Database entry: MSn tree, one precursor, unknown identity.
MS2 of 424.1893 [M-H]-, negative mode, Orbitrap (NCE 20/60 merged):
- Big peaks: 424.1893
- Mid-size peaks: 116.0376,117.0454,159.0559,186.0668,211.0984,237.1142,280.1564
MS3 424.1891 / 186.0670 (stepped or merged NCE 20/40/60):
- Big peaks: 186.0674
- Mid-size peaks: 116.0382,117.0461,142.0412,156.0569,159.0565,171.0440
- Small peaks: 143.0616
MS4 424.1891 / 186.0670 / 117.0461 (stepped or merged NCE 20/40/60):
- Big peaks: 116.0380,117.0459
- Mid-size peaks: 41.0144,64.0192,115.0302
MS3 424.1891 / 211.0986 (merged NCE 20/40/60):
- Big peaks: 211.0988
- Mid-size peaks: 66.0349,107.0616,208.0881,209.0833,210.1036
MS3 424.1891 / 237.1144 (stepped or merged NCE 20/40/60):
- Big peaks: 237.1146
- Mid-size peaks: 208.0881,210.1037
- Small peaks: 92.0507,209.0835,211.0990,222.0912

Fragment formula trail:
C24H22N7O-, minus C14H14N4 gives C10H8N3O-, minus C3H3NO gives C7H5N2-
C24H22N7O-, minus C12H11N3O gives C12H11N4-
C24H22N7O-, minus C10H9N3O gives C14H13N4-
formula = C24H23N7O
smiles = O=C(c1ccc2nc[nH]c2c1)N1CCN(c2nc(-c3ccccn3)nc3c2CCC3)CC1
